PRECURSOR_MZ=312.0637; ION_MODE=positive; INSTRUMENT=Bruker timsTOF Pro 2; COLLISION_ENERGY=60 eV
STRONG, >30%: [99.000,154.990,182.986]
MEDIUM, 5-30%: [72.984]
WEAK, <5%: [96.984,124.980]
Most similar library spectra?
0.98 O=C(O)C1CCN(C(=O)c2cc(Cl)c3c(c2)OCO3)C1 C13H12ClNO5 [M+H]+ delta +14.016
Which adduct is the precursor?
[M+H]+
Candidate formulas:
C14H14ClNO5 (+1.2 ppm), C8H14F5N3S2 (+4.8 ppm), C21H7F2N (+5.7 ppm), C13H11F2N3O2S (+7.8 ppm), C15H12F3NOS (-8.8 ppm); 69 CHNOPSFCl formulas within 10 ppm
State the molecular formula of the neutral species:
C14H14ClNO5
Identify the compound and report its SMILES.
O=C(O)C1CCCN(C(=O)c2cc(Cl)c3c(c2)OCO3)C1
